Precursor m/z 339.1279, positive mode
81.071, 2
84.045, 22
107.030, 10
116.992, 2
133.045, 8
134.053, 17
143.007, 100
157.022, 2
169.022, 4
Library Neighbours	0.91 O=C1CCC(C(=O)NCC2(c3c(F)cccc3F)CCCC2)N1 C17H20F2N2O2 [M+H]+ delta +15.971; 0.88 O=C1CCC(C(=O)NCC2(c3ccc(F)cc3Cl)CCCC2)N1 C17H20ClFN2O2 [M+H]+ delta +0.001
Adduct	[M+H]+
Candidate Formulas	C17H20ClFN2O2 (+2.6 ppm), C17H22O5S (+5.4 ppm), C14H24ClFN2O2S (-7.3 ppm), C14H21ClF6 (-8.8 ppm), C22H20ClF (-9.3 ppm); 72 CHNOPSFCl formulas within 10 ppm
Formula	C17H20ClFN2O2
Rdbe	8
Groups	amide; lactam; benzene ring; aryl fluoride; aryl chloride
Smiles	O=C1CCC(C(=O)NCC2(c3cccc(Cl)c3F)CCCC2)N1
Instrument	Bruker timsTOF Pro 2
Collision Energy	60 eV
Ccs	170.3
